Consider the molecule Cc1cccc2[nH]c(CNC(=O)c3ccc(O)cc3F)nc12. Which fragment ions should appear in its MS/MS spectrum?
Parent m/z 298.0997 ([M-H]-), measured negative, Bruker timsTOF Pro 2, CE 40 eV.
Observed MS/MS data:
m/z: 91.019 111.025 131.062 136.020 144.070 154.031 160.088 249.066
Abund: 3 45 28 4 18 8 100 3
label: [C6H3O-] [C6H4FO-] [C8H7N2-] [C7H3FNO-] [C9H8N2-] [C7H5FNO2-] [C9H10N3-] [C15H9N2O2-]
CCS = 175.2
